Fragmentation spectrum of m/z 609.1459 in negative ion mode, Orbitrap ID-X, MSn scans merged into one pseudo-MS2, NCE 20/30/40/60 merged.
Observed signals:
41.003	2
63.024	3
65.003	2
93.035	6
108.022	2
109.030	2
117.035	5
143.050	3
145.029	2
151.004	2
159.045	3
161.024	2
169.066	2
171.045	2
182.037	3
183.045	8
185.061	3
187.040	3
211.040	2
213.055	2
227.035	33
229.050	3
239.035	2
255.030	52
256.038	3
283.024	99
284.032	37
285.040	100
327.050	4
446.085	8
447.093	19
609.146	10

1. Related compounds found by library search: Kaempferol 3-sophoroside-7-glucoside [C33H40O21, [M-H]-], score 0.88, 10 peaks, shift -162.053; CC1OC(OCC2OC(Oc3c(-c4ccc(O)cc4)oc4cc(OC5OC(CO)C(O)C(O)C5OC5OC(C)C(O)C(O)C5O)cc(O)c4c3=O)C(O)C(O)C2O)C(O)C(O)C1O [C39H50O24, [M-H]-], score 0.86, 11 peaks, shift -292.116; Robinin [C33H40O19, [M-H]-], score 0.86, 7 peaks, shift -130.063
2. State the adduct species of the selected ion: [M-H]-
3. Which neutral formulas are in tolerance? C27H30O16 (-0.3 ppm), C21H37ClFN2O11PS (+0.6 ppm), C22H38ClF2N2O7PS2 (+2.8 ppm), C20H28ClFN8O11 (-3.0 ppm), C21H23F5N8O8 (-4.5 ppm); 502 CHNOPSFCl formulas within 5 ppm
4. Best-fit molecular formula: C27H30O16
5. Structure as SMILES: O=c1c(OC2OC(CO)C(O)C(O)C2O)c(-c2ccc(O)cc2)oc2cc(OC3OC(CO)C(O)C(O)C3O)cc(O)c12
6. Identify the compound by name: Kaempferol 3,7-diglucoside
7. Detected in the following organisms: Vicia faba, Trigonella foenum-graecum and others
